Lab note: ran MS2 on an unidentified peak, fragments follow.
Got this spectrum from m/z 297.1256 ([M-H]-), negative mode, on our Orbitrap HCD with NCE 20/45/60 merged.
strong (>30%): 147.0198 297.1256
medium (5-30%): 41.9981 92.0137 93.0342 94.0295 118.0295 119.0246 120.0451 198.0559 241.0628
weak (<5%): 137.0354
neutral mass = 298.1317
precursor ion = C17H17N2O3-
fragments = 147.0198 C7H3N2O2-; 120.0451 C7H6NO-; 94.0295 C5H4NO-; 93.0342 C6H5O-; 41.9981 CNO-
diagnostic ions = 41.9981 = cyanate
formula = C17H18N2O3
rdbe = 10
groups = amide, benzene ring, pyridine
smiles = CC1(C)CC(NC(=O)c2cc[nH]c(=O)c2)c2ccccc2O1
